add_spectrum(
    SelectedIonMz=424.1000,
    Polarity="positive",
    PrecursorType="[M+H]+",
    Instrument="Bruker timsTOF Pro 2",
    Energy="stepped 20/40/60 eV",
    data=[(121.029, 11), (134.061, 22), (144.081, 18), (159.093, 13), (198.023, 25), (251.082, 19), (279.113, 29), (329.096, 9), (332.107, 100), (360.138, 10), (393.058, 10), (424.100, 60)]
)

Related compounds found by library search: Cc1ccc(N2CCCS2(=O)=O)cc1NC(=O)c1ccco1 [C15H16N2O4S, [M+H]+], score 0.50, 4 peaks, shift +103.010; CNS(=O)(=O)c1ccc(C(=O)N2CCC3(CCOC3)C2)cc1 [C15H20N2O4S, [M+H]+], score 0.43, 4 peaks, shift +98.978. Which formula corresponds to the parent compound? C18H21N3O5S2. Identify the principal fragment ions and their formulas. 393.058 C17H17N2O5S2+, 360.138 C18H22N3O3S+, 332.107 C16H18N3O3S+, 329.096 C17H17N2O3S+, 198.023 C8H8NO3S+, 159.093 C10H11N2+, 144.081 C10H10N+, 134.061 C8H8NO+. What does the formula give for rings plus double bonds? 10. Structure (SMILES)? CNS(=O)(=O)c1ccc(C(=O)Nc2ccc(C)c(N3CCCS3(=O)=O)c2)cc1.
